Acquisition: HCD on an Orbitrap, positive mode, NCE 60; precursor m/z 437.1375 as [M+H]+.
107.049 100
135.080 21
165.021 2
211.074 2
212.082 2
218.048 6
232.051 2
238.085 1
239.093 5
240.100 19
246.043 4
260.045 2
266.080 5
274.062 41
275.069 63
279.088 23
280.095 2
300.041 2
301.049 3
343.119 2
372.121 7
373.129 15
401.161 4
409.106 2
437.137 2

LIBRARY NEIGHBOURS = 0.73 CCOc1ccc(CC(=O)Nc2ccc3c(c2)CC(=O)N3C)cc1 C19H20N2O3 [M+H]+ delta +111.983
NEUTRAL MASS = 436.1302
FORMULA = C23H21ClN4O3
PRECURSOR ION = C23H22ClN4O3+
FRAGMENTS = 279.088 C15H11N4O2+; 275.069 C13H12ClN4O+; 107.049 C7H7O+
RDBE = 15
SMILES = CCOc1ccc(CC(=O)Nc2cc(-c3cn4nc(OC)ccc4n3)ccc2Cl)cc1
